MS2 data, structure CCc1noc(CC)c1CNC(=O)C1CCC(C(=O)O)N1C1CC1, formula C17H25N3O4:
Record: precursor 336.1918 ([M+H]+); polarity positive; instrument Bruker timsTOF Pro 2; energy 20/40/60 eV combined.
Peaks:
ABUNDANT, 30-100%: 110.060 154.087 138.092 292.202 110.097 | LESS ABUNDANT, 5-30%: 336.192 108.081 290.187
Collision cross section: 183.9
